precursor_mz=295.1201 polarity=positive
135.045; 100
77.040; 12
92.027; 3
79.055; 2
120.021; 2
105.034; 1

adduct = [M+H]+
candidate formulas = C13H15FN4O3 (0.0 ppm), C10H19ClF4N2O (+2.1 ppm), C16H14N4O2 (+3.9 ppm), C14H24Cl2O2 (-8.5 ppm); 34 CHNOPSFCl formulas within 10 ppm
formula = C16H14N4O2
fragments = 135.045 C8H7O2+, 77.040 C6H5+
diagnostic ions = 135.045 = methylenedioxybenzyl or methoxybenzoyl, 77.040 = phenyl
smiles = COc1ccccc1C(=O)Nc1ccccc1-c1nnc[nH]1
instrument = Bruker timsTOF Pro 2
collision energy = 40 eV
